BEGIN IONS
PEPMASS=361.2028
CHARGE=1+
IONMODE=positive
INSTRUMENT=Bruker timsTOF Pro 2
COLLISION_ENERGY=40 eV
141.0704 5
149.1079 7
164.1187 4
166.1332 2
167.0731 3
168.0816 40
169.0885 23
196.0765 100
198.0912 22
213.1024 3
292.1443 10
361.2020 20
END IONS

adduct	[M+H]+
formula	C22H24N4O
name	3-[2-(3,5-dimethyl-1H-pyrazol-4-yl)pyrrolidine-1-carbonyl]-2-methyl-6-phenylpyridine
smiles	Cc1nc(-c2ccccc2)ccc1C(=O)N1CCCC1c1c(C)n[nH]c1C
